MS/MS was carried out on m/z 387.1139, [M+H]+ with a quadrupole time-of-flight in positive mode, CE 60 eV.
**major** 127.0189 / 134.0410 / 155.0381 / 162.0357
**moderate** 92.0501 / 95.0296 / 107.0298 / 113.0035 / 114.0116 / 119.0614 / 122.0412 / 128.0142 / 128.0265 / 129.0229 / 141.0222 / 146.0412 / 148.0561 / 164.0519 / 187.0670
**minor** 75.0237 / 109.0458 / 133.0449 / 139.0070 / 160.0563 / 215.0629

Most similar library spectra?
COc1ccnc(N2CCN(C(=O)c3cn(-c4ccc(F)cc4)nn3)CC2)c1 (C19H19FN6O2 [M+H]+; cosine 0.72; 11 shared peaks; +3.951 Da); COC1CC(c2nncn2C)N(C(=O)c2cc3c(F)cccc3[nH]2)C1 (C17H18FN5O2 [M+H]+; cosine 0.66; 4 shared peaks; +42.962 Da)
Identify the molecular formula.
C18H16ClFN6O
Peak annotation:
109.0458 C7H6F+; 95.0296 C6H4F+
Which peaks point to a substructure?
109.0458 = fluorobenzyl
Which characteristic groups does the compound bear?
amide; benzene ring; pyridine; piperazine; aryl fluoride; aryl chloride
What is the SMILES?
O=C(c1cn(-c2ccc(F)cc2)nn1)N1CCN(c2ccncc2Cl)CC1
